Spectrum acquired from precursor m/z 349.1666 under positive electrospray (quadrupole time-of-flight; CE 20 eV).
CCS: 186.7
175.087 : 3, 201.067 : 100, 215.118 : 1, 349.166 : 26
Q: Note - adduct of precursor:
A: [M+H]+
Q: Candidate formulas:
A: C20H20N4O2 (+2.0 ppm), C20H28OS2 (+3.3 ppm), C15H21ClN8 (+4.5 ppm); 63 CHNOPSFCl formulas within 10 ppm
Q: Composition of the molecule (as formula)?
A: C20H20N4O2
Q: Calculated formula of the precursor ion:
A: C20H21N4O2+
Q: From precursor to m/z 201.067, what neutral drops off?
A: C9H12N2
Q: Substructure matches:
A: amide; methoxy; benzene ring; pyridine; pyrazole
Q: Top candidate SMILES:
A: COc1cn(-c2ccccc2)nc1C(=O)N(Cc1ccccn1)C1CC1
